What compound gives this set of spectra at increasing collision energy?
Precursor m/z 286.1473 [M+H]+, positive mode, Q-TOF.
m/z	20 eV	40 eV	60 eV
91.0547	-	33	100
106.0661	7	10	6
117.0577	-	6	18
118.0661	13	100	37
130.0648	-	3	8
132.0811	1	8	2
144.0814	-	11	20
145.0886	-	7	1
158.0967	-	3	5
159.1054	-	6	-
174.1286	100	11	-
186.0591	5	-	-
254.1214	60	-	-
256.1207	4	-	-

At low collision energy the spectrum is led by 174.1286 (C12H16N+); at high energy, 91.0547 (C7H7+) takes over.
{"fragments": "254.1214 C13H20NO2S+, 174.1286 C12H16N+, 144.0814 C10H10N+, 118.0661 C8H8N+, 117.0577 C8H7N+, 91.0547 C7H7+", "formula": "C14H23NO3S", "smiles": "CCC(C)(CNc1ccccc1CS(C)(=O)=O)OC"}
